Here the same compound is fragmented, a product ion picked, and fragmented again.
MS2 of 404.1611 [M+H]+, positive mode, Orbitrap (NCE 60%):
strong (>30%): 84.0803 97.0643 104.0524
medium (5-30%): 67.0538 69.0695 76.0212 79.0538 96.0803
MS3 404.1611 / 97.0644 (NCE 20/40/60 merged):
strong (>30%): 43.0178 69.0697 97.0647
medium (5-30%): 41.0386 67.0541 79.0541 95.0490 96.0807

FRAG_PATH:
C18H25F3N3O2S+, minus C12H16F3N3OS gives C6H9O+
Q: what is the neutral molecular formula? C18H24F3N3O2S. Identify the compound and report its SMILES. O=C(NCC1(N2CCSCC2)CCOCC1)Nc1cccc(C(F)(F)F)c1.
